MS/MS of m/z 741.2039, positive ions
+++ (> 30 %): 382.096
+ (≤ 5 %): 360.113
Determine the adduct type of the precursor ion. [2M+Na]+. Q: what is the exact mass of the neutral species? 359.1070. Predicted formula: C21H14FN3O2. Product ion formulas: 382.096 C21H14FN3NaO2+. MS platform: Bruker timsTOF Pro 2. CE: 20/40/60 eV combined. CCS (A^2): 261.8.
